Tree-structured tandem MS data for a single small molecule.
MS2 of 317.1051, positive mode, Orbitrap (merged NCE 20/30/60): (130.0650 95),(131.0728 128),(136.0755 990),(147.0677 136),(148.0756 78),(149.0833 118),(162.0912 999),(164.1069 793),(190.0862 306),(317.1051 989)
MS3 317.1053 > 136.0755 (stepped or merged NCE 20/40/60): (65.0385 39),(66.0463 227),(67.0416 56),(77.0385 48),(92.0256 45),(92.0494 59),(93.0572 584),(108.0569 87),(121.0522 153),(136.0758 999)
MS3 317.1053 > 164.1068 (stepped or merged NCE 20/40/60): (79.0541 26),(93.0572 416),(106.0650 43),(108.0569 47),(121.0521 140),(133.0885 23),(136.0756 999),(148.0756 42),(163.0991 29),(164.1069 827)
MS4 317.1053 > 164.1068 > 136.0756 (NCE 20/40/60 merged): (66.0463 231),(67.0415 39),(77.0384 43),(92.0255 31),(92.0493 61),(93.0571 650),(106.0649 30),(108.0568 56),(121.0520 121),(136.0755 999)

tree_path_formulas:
C17H18ClN2O2+ -(C9H8ClNO)-> C8H10NO+
C17H18ClN2O2+ -(C7H4ClNO)-> C10H14NO+ -(C2H4)-> C8H10NO+
{"adduct": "[M+H]+", "formula": "C17H17ClN2O2", "smiles": "O(C)c1ccc2c(c1)CCCN2C(=O)Nc1ccc(Cl)cc1"}
